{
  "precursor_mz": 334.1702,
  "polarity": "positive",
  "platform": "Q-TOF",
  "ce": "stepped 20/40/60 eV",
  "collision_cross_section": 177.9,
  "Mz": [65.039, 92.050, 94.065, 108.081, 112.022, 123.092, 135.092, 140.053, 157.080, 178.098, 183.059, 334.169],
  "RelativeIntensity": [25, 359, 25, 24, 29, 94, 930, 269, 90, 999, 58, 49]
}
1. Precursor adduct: [M+H]+
2. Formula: C16H23N5OS
3. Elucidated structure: CCC(NC(=O)NCc1cccnc1N(C)C)c1nc(C)cs1
